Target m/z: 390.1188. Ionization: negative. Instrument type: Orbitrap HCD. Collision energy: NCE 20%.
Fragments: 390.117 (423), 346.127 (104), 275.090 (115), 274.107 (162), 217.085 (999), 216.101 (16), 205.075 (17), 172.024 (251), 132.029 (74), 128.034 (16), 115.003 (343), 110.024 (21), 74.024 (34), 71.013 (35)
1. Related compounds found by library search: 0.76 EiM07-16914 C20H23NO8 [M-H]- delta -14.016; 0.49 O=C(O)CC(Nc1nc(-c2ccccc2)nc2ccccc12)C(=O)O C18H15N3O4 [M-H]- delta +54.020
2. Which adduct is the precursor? [M-H]-
3. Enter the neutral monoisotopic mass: 391.1267
4. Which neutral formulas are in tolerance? C9H18F4N9O2P (+0.9 ppm), C13H19F6N5S (-1.2 ppm), C19H21NO8 (-1.6 ppm), C15H20ClF6N3 (+2.8 ppm); 64 CHNOPSFCl formulas within 5 ppm
5. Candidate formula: C19H21NO8
6. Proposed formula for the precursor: C19H20NO8-
7. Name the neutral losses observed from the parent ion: CO2 (carbon dioxide) to 346.127
8. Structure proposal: CCCc1cc(=O)oc2c(C)c(OCC(=O)NC(CC(=O)O)C(=O)O)ccc12
9. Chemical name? EiM07-16913
